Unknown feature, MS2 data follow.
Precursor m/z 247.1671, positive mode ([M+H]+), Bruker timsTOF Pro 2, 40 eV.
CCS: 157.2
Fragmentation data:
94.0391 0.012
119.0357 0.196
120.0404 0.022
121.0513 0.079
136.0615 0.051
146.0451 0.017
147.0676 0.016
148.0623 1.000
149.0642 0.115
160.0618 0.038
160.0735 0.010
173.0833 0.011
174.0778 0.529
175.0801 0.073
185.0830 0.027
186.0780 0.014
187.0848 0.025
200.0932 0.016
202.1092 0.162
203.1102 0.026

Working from [M+H]+: M = 247.1671 - 1.0073 = 246.1598 Da.
How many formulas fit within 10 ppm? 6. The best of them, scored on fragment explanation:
C14H21F3 +1.2 ppm, 0%
C12H18N6 +2.1 ppm, 87%
C9H19FN6O -2.5 ppm, 8%
C11H22N2O4 +7.6 ppm, 34%
Formula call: C12H18N6 | +2.1 ppm | RDBE 7
Consistent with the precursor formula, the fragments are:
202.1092 C10H12N5+, loss of dimethylamine or ethylamine (C2H7N)
174.0778 C8H8N5+, loss of C4H11N
148.0623 C6H6N5+, loss of C6H13N
121.0513 C5H5N4+, loss of C7H14N2
119.0357 C5H3N4+, loss of C7H16N2
Correct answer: CCNC1CCN(c2[nH]cnc3ncnc2-3)CC1 with formula C12H18N6
